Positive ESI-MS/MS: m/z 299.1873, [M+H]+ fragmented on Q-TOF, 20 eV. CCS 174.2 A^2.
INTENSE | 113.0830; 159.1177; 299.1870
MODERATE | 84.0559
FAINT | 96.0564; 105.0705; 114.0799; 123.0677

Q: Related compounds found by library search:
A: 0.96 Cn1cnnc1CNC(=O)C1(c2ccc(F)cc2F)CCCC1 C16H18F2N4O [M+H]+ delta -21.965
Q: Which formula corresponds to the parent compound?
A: C17H22N4O
Q: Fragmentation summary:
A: 159.1177 C12H15+; 113.0830 C4H9N4+; 105.0705 C8H9+; 84.0559 C3H6N3+
Q: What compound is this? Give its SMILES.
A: N(Cc1nncn1C)C(=O)C1(c2cccc(C)c2)CCCC1
